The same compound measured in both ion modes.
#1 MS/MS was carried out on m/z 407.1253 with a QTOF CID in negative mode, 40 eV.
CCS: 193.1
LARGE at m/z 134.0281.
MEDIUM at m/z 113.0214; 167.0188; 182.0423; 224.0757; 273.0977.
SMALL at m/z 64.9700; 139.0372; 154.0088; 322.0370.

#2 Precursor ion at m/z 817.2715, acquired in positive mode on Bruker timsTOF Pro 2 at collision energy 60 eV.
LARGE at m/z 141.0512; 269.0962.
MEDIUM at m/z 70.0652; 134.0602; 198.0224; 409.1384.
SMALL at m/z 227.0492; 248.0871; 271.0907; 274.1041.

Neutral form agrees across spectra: 408.1326 from 407.1253 as [M-H]-, 408.1321 from 817.2715 as [2M+H]+.
Based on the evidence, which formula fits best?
C20H22F2N2O3S
Fragment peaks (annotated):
from the [2M+H]+ precursor, 198.0224 C8H8NO3S+; 141.0512 C8H7F2+; 134.0602 C8H8NO+; 70.0652 C4H8N+
Enter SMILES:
Cc1ccc(S(=O)(=O)N2CCCC2)cc1C(=O)NC(C)c1ccc(F)c(F)c1
